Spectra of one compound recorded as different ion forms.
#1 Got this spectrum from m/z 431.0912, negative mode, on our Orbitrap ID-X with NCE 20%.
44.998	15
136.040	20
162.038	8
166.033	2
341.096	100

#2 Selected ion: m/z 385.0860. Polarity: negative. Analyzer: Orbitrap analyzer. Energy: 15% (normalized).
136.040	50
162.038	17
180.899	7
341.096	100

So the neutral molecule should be 386.0930 from 431.0912 as [M+HCOO]-, 386.0933 from 385.0860 as [M-H]-.
Formula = C19H18N2O5S
Fragments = from the [M+HCOO]- precursor, 341.096 C18H17N2O3S-, 162.038 C9H8NS-, 136.040 C7H6NO2-, 44.998 CHO2-
Smiles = c1ccc(SC)c(C(=O)NCC2CN(c3ccc4c(c3)OCO4)C(=O)O2)c1
